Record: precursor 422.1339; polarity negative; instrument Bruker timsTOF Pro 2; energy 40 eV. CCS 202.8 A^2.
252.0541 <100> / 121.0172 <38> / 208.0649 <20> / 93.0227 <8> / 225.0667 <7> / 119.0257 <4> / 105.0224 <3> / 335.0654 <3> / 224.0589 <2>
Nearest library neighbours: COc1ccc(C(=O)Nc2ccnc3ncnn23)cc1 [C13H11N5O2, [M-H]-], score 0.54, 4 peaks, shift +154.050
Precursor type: [M-H]-
What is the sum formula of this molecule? C20H20F3N3O4
Assign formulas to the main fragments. 225.0667 C13H9N2O2-; 121.0172 C6H3NO2-; 105.0224 C6H3NO-
Annotation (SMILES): O=C(NC(C(=O)N1CCOCC1)c1ccccc1)c1ccc(OCC(F)(F)F)nc1
